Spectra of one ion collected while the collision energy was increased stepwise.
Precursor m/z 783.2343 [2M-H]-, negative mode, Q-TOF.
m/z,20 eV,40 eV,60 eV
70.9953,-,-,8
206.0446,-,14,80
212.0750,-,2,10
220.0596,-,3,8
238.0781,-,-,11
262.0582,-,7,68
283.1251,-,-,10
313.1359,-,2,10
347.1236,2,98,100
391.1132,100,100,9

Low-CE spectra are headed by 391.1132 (C19H20FN2O4S-); high-CE spectra are headed by 347.1236 (C18H20FN2O2S-).
1. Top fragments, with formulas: 391.1132 C19H20FN2O4S-, 347.1236 C18H20FN2O2S-, 206.0446 C11H9FNS-
2. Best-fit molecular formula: C19H21FN2O4S
3. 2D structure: Cc1nc(Cc2ccc(F)cc2)sc1C(=O)N(CC(=O)O)C1CCOCC1
